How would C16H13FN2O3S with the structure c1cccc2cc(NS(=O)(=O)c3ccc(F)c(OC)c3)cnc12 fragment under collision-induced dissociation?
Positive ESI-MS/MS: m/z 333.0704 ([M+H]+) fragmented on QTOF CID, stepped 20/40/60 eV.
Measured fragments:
INTENSE [above 30% of base peak]: 117.058,144.069,333.071. MODERATE [5-30%]: 90.046. FAINT [below 5%]: 89.039,143.061.
Collision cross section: 176.4
